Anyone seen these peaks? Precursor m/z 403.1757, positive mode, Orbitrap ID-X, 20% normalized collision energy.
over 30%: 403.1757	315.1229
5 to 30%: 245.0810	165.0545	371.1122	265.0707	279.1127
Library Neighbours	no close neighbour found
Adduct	[M+H]+
Formula	C22H26O7
Fragments	315.1229 C18H19O5+, 245.0810 C14H13O4+
Class	Coumarins and derivatives / Furanocoumarins
Smiles	CC(C)C(=O)OC1c2cc3ccc(=O)oc3cc2OC1C(C)(C)OC(=O)C(C)C
